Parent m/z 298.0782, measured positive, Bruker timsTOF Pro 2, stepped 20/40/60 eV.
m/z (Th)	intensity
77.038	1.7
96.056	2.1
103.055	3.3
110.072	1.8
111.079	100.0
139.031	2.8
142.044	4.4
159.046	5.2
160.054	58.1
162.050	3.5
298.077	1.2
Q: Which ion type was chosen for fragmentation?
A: [M+H]+
Q: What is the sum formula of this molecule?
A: C13H16ClN3OS
Q: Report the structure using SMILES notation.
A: Cc1nnc(CS(=O)C(C)c2ccccc2Cl)n1C
